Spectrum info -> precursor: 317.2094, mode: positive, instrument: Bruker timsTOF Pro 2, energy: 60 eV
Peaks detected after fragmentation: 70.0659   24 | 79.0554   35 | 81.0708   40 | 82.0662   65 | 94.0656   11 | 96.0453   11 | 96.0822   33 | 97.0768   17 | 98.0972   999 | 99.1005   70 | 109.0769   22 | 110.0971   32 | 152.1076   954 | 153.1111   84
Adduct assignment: [M+H]+
Possible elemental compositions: C14H29N4O2P (-2.2 ppm), C15H29ClN4O (-2.7 ppm), C16H24N6O (+3.0 ppm), C21H26F2 (+5.9 ppm), C13H28N6OS (-7.6 ppm); 17 CHNOPSFCl formulas within 10 ppm
Identify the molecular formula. C16H24N6O
Note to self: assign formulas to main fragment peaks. 152.1076 C9H14NO+; 98.0972 C6H12N+; 82.0662 C5H8N+; 81.0708 C6H9+; 79.0554 C6H7+
How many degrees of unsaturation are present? 8
Write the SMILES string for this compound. Cc1cc(C)n(CC2CCCCN2C(=O)CCn2ccnn2)n1
